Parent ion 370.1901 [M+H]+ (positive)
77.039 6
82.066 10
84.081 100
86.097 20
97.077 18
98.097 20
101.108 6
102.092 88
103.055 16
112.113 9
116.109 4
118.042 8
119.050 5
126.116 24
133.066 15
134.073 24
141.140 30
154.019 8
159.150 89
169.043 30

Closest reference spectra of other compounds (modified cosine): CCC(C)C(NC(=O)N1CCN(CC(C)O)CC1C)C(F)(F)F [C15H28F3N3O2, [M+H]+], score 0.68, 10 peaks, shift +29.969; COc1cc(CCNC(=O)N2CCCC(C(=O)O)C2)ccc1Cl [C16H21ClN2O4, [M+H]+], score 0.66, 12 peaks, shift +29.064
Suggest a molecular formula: C18H28ClN3O3
Can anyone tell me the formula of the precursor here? C18H29ClN3O3+
What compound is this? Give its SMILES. COc1ccc(CCNC(=O)N2CCN(CC(C)O)C(C)C2)c(Cl)c1
Molecule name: N-[2-(2-chloro-4-methoxyphenyl)ethyl]-4-(2-hydroxypropyl)-3-methylpiperazine-1-carboxamide
MS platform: Bruker timsTOF Pro 2
Which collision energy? 60 eV
CCS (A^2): 179.9
